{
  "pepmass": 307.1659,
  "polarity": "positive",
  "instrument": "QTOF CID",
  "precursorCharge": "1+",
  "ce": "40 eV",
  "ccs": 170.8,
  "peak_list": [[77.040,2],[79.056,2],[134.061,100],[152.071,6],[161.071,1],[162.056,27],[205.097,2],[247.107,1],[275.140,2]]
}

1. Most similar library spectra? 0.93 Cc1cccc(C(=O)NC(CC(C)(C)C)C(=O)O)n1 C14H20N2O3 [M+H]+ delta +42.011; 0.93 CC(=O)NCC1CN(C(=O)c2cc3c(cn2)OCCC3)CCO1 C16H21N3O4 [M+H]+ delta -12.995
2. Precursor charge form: [M+H]+
3. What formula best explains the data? C16H22N2O4
4. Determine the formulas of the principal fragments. 162.056 C9H8NO2+, 152.071 C8H10NO2+, 134.061 C8H8NO+
5. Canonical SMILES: c1nc(C(=O)N2CCOCC2CCOC)cc2c1OCCC2
